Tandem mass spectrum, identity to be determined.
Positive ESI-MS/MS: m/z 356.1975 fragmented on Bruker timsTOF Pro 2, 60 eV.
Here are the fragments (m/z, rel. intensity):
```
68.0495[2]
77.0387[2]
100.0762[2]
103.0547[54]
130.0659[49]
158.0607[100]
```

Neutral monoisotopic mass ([M+H]+): 356.1975 - 1.0073 = 355.1902 Da
Tolerance 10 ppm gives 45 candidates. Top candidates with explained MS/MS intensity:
C13H25N9OS -0.2 ppm, 100%
C20H25N3O3 +1.8 ppm, 100%
C18H22FN7 -5.2 ppm, 100%
C16H21N9O +9.3 ppm, 100%
Coverage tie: C20H25N3O3 and C18H22FN7. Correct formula C20H25N3O3, mass error +1.8 ppm, RDBE 10.
Key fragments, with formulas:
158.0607 C10H8NO+, loss of C10H18N2O2
130.0659 C9H8N+, loss of C11H18N2O3
Bond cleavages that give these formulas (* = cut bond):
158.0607 *C(=O)c1cc2ccc(C)cc2[nH]1
130.0659 *c1cc2ccc(C)cc2[nH]1
Identified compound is 2-[(2S,4S)-4-methoxy-2-(pyrrolidine-1-carbonyl)pyrrolidine-1-carbonyl]-6-methyl-1H-indole; C20H25N3O3; COC1CC(C(=O)N2CCCC2)N(C(=O)c2cc3ccc(C)cc3[nH]2)C1
